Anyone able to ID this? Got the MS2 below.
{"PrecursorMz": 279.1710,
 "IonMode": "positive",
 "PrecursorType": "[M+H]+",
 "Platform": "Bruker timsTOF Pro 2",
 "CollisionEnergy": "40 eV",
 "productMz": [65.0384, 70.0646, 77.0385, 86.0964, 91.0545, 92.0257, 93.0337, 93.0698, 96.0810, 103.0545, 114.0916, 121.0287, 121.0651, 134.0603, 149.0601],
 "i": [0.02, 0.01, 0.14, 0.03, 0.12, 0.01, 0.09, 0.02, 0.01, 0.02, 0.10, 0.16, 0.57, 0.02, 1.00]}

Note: [M+H]+ assumed; M = 279.1710 - 1.0073 = 278.1637 Da.
There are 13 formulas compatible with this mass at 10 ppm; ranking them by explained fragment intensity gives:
C15H22N2O3 +2.4 ppm, 100%
C8H19FN8O2 +8.0 ppm, 51%
C10H23ClN6O +5.5 ppm, 49%
C13H19FN6 -6.5 ppm, 16%
C8H22N8OS 0.0 ppm, 8%
The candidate C15H22N2O3 wins on explained fragment intensity; error +2.4 ppm, RDBE 6.
Fragment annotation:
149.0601 C9H9O2+, loss of C6H14N2O
121.0651 C8H9O+, loss of C7H14N2O2
121.0287 C7H5O2+, loss of C8H18N2O
114.0916 C6H12NO+, loss of C9H11NO2
93.0337 C6H5O+, loss of C9H18N2O2
91.0545 C7H7+, loss of C8H16N2O3
77.0385 C6H5+, loss of C9H18N2O3; phenyl
Explained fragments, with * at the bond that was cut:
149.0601 *C(=O)c1cccc(OCC)c1
121.0651 *c1cccc(OCC)c1
121.0287 *Oc1cccc(C(*)=O)c1
114.0916 *CC1CN(C)CCO1
Our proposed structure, CCOc1cccc(C(=O)NCC2CN(C)CCO2)c1, matches the formula C15H22N2O3.
